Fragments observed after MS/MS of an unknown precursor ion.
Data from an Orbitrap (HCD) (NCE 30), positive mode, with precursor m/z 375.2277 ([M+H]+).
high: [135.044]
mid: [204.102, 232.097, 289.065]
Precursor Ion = C21H31N2O4+
Diagnostic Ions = 135.044 = methylenedioxybenzyl or methoxybenzoyl
Formula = C21H30N2O4
Rdbe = 8
Smiles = COc1ccc(C(=O)N2CCCC2C(=O)NCC2CCOC2C(C)C)cc1
